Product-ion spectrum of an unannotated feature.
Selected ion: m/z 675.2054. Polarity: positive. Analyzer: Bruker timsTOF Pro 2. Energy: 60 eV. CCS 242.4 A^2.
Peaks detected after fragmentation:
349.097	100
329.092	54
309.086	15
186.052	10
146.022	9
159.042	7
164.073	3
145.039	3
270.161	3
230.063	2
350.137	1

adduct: [2M+Na]+
formula: C15H16F2N2O4
smiles: c1cc(CNC(=O)NCc2ccco2)c(OC(F)F)cc1OC
